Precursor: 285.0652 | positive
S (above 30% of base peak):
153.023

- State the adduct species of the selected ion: [M+H]+
- Formulas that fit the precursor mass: C10H12N4O4S (0.0 ppm), C10H18ClFN2S2 (-1.7 ppm), C11H8N8S (-4.7 ppm); 25 CHNOPSFCl formulas within 5 ppm
- What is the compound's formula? C10H12N4O4S
- Fragment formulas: 153.023 C5H5N4S+
- Which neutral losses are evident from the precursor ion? C5H8O4 (an anhydropentose) to 153.023
- Assigned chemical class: Purine nucleosides
- What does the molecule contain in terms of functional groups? alcohol; imidazole; pyrimidine
- Structural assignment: OCC1OC(n2cnc3c(=S)nc[nH]c32)C(O)C1O
- Instrument: Orbitrap ID-X
- CE: NCE 20%
